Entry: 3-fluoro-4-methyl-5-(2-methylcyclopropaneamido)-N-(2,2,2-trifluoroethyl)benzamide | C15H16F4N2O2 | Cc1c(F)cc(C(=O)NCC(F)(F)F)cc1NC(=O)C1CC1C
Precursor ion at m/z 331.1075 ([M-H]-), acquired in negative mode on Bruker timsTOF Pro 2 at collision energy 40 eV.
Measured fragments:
strong (>30%): 124.057 189.047 206.099
medium (5-30%): 177.047 209.053 216.083 271.089 273.084
